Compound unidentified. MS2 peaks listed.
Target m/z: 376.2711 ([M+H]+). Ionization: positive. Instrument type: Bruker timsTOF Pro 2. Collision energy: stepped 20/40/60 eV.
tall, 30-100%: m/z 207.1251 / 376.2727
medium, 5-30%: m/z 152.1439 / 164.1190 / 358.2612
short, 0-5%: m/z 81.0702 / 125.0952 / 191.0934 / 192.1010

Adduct [M+H]+ -> M = 376.2711 - 1.0073 = 375.2638 Da
Mass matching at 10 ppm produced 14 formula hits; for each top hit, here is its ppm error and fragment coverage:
C20H33N5O2 +1.1 ppm, 100%
C20H41NOS2 +2.3 ppm, 94%
C19H37NO6 +4.6 ppm, 91%
C18H32F3N5 +7.6 ppm, 94%
C18H32F3N5 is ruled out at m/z 358.2612, a fragment that C20H33N5O2 explains as C20H32N5O+.
Scoring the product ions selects C20H33N5O2 (mass error +1.1 ppm, RDBE 7).
Assign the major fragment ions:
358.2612 C20H32N5O+, loss of water (H2O)
207.1251 C10H15N4O+, loss of C10H19NO
192.1010 C11H14NO2+, loss of C9H20N4
164.1190 C9H14N3+, loss of C11H20N2O2
152.1439 C10H18N+, loss of C10H16N4O2
125.0952 C8H13O+, loss of C12H21N5O
Rough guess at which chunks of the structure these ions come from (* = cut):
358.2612 *C(C)(C)CN(CC1(*)CCCC1)C(=O)NC1CCc2nnc(C(C)C)n2C1
207.1251 *C(=O)NC1CCc2nnc(C(C)C)n2C1
164.1190 *C1CCc2nnc(C(C)C)n2C1
125.0952 *C(C)(C)OC1(*)CCCC1
Record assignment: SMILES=CC(C)c1nnc2n1CC(NC(=O)N1CC(C)(C)OC3(CCCC3)C1)CC2; formula=C20H33N5O2
